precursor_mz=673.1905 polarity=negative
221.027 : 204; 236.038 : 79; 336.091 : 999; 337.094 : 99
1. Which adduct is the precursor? [2M-H]-
2. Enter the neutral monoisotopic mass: 337.0984
3. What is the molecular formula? C16H19NO5S
4. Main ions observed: 336.091 C16H18NO5S-; 236.038 C11H10NO3S-
5. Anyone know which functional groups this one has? carboxylic acid, methoxy, sulfonamide, benzene ring
6. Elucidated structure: COc1ccc(S(=O)(=O)NC(C(=O)O)C(C)C)c2ccccc12
7. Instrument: Bruker timsTOF Pro 2
8. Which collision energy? 40 eV
9. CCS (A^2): 237.8
